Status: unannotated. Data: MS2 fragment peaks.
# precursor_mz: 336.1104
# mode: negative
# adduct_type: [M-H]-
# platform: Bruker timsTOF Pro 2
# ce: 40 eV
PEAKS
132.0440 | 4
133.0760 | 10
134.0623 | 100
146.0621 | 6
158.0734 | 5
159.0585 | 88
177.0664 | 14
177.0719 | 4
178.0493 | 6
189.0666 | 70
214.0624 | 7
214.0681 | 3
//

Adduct [M-H]- -> M = 336.1104 + 1.0073 = 337.1177 Da
Formula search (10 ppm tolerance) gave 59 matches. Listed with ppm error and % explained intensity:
C17H15N5O3 +0.6 ppm, 100%
C14H16FN5O4 -2.8 ppm, 100%
C11H16N9O2P +3.6 ppm, 99%
C12H15F4N5O2 +4.4 ppm, 99%
C11H17F2N5O5 -6.2 ppm, 96%
Coverage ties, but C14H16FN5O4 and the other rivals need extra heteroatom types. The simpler C17H15N5O3 is right (+0.6 ppm; RDBE 13).
Taking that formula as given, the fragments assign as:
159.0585 C9H7N2O-, loss of C8H7N3O2
146.0621 C9H8NO-, loss of C8H6N4O2
134.0623 C8H8NO-, loss of C9H6N4O2
Structure: O=C(NCc1nc(-c2ccncc2)no1)c1cc2c([nH]c1=O)CCC2 (C17H15N5O3).
